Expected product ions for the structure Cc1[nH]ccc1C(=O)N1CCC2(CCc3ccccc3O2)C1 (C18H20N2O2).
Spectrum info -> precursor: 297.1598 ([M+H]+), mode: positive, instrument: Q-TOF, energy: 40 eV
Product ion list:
108.0450 ... 100 C6H6NO+
145.0652 ... 17 C10H9O+
190.1230 ... 7 C12H16NO+
117.0703 ... 4 C9H9+
188.0709 ... 4 C11H10NO2+
107.0497 ... 4 C7H7O+
80.0500 ... 3 C5H6N+
173.0965 ... 3 C12H13O+
127.0546 ... 2 C10H7+
131.0496 ... 2 C9H7O+
Ion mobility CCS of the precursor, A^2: 171.5
